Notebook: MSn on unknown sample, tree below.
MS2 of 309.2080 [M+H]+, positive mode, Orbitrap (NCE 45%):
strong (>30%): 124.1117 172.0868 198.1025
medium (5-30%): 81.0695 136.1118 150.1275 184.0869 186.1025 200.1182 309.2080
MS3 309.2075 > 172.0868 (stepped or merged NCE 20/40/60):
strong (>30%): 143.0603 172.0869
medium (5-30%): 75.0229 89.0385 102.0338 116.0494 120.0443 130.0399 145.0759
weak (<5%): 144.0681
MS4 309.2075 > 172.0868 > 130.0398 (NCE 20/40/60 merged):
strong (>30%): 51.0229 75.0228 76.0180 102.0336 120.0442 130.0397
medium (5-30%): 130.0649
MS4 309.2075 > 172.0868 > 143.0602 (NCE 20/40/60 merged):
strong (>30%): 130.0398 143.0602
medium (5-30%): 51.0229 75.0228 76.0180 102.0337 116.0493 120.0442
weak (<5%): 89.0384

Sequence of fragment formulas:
C19H25N4+ -(C9H15N)-> C10H10N3+ -(C3H6)-> C7H4N3+
C19H25N4+ -(C9H15N)-> C10H10N3+ -(CH3N)-> C9H7N2+
Formula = C19H24N4
Smiles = n1nc(C)c2ccccc2c1N1CC(N2CC3CCCC3C2)C1
